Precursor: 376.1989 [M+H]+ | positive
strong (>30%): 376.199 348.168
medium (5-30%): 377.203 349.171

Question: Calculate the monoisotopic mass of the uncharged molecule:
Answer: 375.1907
Question: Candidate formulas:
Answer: C18H25N5O4 (+2.6 ppm), C14H30FNO9 (+3.1 ppm), C16H22FN9O (-4.0 ppm), C14H29F3N3O3P (+4.7 ppm); 56 CHNOPSFCl formulas within 10 ppm
Question: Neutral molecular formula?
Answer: C18H25N5O4
Question: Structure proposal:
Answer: CCOC(=O)C1CCCN(c2ncnc3c2ncn3CC2(CO)COC2)C1
Question: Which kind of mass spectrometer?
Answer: Bruker timsTOF Pro 2
Question: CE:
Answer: 40 eV
Question: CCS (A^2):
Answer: 188.6
